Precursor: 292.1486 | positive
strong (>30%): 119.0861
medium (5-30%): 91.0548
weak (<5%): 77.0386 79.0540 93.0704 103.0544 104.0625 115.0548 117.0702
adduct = [M+H]+
formula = C15H21N3OS
precursor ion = C15H22N3OS+
fragments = 119.0861 C9H11+; 117.0702 C9H9+; 104.0625 C8H8+; 91.0548 C7H7+
groups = alcohol; thioether; benzene ring
smiles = CCCn1c(CO)nnc1SCc1ccc(C)c(C)c1
instrument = Bruker timsTOF Pro 2
collision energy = 40 eV
ccs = 168.7
